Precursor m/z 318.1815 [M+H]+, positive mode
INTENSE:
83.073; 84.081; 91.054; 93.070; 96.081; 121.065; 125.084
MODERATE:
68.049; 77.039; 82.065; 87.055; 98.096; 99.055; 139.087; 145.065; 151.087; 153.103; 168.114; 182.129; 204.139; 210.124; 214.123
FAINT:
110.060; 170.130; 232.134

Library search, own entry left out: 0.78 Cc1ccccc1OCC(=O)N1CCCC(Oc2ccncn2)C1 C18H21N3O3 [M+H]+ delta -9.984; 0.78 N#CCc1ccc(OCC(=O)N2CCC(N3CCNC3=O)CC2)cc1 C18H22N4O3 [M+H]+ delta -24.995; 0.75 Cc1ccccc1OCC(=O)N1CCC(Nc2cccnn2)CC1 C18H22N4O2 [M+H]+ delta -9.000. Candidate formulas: C8H25FN7O3P (+0.5 ppm), C17H23N3O3 (+0.9 ppm), C16H28ClNO3 (-4.9 ppm), C15H20FN7 (-6.9 ppm), C13H19N9O (+9.4 ppm); 23 CHNOPSFCl formulas within 10 ppm. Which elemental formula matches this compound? C17H23N3O3. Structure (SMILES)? Cc1ccc(OCC(=O)N2CCCC(N3CCNC3=O)C2)cc1. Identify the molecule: 1-{1-[2-(4-methylphenoxy)acetyl]piperidin-3-yl}imidazolidin-2-one. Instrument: Bruker timsTOF Pro 2. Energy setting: 40 eV. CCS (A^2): 171.7.
